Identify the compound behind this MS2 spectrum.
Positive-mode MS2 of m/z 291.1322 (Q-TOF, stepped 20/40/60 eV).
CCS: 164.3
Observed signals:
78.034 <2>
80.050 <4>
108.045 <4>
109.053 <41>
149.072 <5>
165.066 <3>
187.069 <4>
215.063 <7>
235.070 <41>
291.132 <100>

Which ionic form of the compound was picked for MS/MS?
[M+H]+
Formula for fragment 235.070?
C9H10F3N2O2+
Determine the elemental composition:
C13H17F3N2O2
Functional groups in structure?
amide; pyridine; trifluoromethyl
Which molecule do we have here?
1-methyl-N-(2-methylpropyl)-2-oxo-N-(2,2,2-trifluoroethyl)-1,2-dihydropyridine-4-carboxamide
2D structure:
CC(C)CN(CC(F)(F)F)C(=O)c1ccn(C)c(=O)c1
